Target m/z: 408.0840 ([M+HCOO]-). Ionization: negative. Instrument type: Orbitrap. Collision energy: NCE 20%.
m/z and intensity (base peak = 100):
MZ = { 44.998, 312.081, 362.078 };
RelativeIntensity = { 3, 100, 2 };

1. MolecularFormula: C17H15F2N3O2S
2. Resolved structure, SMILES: O=C(NCCn1cc(-c2ccoc2)cn1)c1ccccc1SC(F)F
3. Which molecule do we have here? 2-[(difluoromethyl)sulfanyl]-N-{2-[4-(furan-3-yl)-1H-pyrazol-1-yl]ethyl}benzamide
